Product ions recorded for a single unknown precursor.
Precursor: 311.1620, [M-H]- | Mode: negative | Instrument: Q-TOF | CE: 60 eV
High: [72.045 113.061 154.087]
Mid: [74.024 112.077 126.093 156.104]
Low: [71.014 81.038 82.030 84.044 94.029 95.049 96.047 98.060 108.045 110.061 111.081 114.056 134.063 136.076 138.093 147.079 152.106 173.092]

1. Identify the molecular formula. C15H24N2O5
2. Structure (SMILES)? CC(=O)N(CC(=O)O)CC1CN(C(=O)C2CC(C)C2)CCO1
